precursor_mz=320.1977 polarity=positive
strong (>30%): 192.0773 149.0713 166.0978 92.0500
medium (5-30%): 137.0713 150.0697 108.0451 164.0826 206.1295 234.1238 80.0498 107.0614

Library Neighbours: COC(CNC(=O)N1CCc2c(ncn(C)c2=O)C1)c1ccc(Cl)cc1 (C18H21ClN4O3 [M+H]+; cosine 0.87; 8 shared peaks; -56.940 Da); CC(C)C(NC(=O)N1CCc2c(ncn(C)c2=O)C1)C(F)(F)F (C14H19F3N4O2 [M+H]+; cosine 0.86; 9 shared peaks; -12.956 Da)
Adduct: [M+H]+
Formula: C17H25N3O3
Fragments: 192.0773 C9H10N3O2+; 166.0978 C8H12N3O+; 149.0713 C8H9N2O+
Groups: amide; pyrimidine
Name: 7-[2-(cyclopentyloxy)butanoyl]-3-methyl-3H,4H,5H,6H,7H,8H-pyrido[3,4-d]pyrimidin-4-one
Smiles: CCC(OC1CCCC1)C(=O)N1CCc2c(ncn(C)c2=O)C1
Instrument: Bruker timsTOF Pro 2
Collision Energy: 40 eV
Ccs: 179.3
